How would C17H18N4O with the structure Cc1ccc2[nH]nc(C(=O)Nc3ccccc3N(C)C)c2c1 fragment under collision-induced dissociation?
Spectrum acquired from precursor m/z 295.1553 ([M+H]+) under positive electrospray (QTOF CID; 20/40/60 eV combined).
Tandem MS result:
strong (>30%): 159.056 [C9H7N2O+] 295.156 [C17H19N4O+]
medium (5-30%): 77.039 [C6H5+] 103.055 [C8H7+] 104.050 [C7H6N+] 122.084 [C7H10N2+] 131.061 [C8H7N2+] 137.108 [C8H13N2+] 145.077 [C9H9N2+] 277.145 [C17H17N4+]
weak (<5%): 107.062 133.077 [C8H9N2+] 135.092 [C8H11N2+] 262.122 [C16H14N4+]
